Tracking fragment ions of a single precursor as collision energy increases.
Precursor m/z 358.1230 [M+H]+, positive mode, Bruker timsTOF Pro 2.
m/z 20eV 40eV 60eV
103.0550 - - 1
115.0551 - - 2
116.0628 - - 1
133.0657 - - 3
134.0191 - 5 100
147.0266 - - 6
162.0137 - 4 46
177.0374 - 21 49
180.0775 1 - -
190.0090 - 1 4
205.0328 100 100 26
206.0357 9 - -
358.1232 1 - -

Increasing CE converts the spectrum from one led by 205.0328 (C11H9O2S+) to one led by 134.0191 (C8H6S+).
Fragments: 205.0328 C11H9O2S+; 177.0374 C10H9OS+; 134.0191 C8H6S+
Formula: C18H19N3O3S
Name: 1-(5-methoxy-3-methyl-1-benzothiophene-2-carbonyl)-2-(1,2,4-oxadiazol-3-yl)piperidine
Smiles: O=C(c1sc2ccc(OC)cc2c1C)N1CCCCC1c1ncon1
